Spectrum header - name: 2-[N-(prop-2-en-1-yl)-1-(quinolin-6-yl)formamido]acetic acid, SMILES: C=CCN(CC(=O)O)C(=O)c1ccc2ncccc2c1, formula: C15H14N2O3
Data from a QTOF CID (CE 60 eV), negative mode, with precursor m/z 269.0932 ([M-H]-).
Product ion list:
30-100%: 128.052 140.051 | 5-30%: 140.047 141.049 142.064 166.066 167.060 193.074
CCS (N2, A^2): 241.4
